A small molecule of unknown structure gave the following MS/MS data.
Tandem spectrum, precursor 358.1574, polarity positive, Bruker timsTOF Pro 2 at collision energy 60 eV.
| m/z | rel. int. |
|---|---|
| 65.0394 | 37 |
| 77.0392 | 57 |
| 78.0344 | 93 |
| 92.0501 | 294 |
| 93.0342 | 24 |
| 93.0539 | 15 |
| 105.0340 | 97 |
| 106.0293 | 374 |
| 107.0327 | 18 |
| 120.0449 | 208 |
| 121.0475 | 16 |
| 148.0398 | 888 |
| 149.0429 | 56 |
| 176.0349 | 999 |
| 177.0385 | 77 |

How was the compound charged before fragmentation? [M+H]+
Formula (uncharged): C19H20FN3O3
Moieties: amide, lactam, tertiary amine, benzene ring, aryl fluoride
Predicted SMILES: CN(C)C(CNC(=O)c1ccc2c(c1)OCC(=O)N2)c1cccc(F)c1
